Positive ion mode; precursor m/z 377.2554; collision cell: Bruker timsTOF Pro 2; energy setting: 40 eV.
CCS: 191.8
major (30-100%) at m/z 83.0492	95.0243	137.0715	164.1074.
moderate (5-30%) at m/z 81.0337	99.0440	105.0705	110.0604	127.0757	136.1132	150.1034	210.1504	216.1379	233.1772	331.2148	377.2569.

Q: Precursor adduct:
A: [M+H]+
Q: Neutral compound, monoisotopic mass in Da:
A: 376.2474
Q: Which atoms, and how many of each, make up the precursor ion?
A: C20H33N4O3+
Q: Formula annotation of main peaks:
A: 210.1504 C12H20NO2+; 164.1074 C10H14NO+; 137.0715 C7H9N2O+; 127.0757 C7H11O2+; 110.0604 C6H8NO+; 95.0243 C4H3N2O+; 83.0492 C5H7O+; 81.0337 C5H5O+
Q: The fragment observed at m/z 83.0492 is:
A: C5H7O+
Q: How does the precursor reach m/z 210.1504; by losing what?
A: C8H13N3O
Q: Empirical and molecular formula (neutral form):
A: C20H32N4O3
Q: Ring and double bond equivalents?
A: 7
Q: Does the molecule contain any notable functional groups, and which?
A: amide, piperidine, pyrazole
Q: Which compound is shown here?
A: N-{1-[1-(ethoxymethyl)cyclopropanecarbonyl]piperidin-3-yl}-N-methyl-1-(propan-2-yl)-1H-pyrazole-3-carboxamide
Q: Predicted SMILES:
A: CCOCC1(C(=O)N2CCCC(N(C)C(=O)c3ccn(C(C)C)n3)C2)CC1
